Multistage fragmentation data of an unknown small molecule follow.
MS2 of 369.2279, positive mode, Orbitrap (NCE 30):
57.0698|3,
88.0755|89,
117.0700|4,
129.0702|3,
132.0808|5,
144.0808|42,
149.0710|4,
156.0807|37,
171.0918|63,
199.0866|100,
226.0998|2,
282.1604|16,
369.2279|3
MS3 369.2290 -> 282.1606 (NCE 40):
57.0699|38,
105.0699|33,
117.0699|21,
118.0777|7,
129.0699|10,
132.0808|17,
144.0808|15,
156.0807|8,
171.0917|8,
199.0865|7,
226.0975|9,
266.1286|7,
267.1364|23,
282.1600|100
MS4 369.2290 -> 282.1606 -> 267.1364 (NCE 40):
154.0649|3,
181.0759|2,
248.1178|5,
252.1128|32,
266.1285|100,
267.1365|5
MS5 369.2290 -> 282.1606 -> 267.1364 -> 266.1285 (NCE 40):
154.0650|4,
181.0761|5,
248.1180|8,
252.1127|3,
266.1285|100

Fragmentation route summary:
C21H29N4O2+ -(C4H9NO)-> C17H20N3O+ -(CH3)-> C16H17N3O+ -(H)-> C16H16N3O+
{"adduct": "[M+H]+", "formula": "C21H28N4O2", "smiles": "Cc1ccc(C(CNc2oc(C(C)(C)C)nc2C#N)N2CCOCC2)cc1"}
